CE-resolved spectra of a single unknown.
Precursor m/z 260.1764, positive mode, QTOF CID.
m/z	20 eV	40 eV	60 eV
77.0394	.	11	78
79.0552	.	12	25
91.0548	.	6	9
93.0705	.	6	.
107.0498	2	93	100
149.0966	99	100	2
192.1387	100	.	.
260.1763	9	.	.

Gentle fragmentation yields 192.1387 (C12H18NO+) as the main ion, while stronger fragmentation makes 107.0498 (C7H7O+) the main ion.
Q: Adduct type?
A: [M+H]+
Q: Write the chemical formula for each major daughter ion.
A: 192.1387 C12H18NO+; 149.0966 C10H13O+; 107.0498 C7H7O+; 79.0552 C6H7+; 77.0394 C6H5+
Q: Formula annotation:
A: C15H21N3O
Q: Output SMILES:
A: n1(CCNCc2cccc(OCCC)c2)ccnc1
